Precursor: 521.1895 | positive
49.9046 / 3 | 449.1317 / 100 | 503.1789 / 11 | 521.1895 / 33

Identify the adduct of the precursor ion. [M+H]+. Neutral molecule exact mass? 520.1821. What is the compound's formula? C26H27F3N2O6. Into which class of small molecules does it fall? N-alkylindoles. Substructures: amide, alcohol, benzene ring, indole, aryl fluoride. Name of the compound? Tezacaftor. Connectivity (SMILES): CC(C)(CO)c1cc2cc(NC(=O)C3(c4ccc5c(c4)OC(F)(F)O5)CC3)c(F)cc2n1CC(O)CO. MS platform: Orbitrap ID-X. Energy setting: NCE 20%.
